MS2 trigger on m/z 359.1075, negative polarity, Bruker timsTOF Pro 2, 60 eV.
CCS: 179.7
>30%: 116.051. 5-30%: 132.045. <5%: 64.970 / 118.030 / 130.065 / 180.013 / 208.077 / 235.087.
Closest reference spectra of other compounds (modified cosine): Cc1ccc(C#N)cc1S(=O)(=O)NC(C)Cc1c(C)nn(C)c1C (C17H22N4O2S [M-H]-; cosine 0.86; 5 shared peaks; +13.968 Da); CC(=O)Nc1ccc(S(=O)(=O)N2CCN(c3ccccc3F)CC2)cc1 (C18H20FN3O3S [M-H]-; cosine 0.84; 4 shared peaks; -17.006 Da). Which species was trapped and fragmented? [M-H]-. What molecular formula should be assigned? C18H20N2O4S. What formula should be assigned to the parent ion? C18H19N2O4S-. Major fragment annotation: 132.045 C8H6NO-, 116.051 C8H6N-. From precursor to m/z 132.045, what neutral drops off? C10H13NO3S. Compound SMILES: COCC(NS(=O)(=O)c1cccc(C)c1C#N)c1cccc(OC)c1.
